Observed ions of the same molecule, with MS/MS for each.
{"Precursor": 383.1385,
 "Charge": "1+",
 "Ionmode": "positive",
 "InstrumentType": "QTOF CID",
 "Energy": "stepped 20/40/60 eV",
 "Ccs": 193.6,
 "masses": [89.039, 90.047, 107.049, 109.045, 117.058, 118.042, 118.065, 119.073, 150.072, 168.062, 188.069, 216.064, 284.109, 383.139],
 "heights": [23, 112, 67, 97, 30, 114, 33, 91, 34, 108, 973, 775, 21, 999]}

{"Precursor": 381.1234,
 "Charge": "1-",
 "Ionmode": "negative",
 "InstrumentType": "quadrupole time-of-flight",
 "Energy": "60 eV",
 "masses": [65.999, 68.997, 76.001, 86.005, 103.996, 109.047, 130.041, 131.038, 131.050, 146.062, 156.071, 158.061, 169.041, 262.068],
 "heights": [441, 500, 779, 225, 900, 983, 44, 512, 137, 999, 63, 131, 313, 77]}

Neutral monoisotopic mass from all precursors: 382.1312 from 383.1385 as [M+H]+, 382.1307 from 381.1234 as [M-H]-.
Formula: C19H18F4N2O2
Fragments: from the [M+H]+ precursor, 216.064 C10H9F3NO+; 188.069 C9H9F3N+; 168.062 C9H8F2N+; 118.042 C8H6O+; 90.047 C7H6+
Smiles: CN(Cc1ccc(C(=O)NCC(F)(F)F)cc1)C(=O)Cc1ccccc1F
Name: 4-{[2-(2-fluorophenyl)-N-methylacetamido]methyl}-N-(2,2,2-trifluoroethyl)benzamide
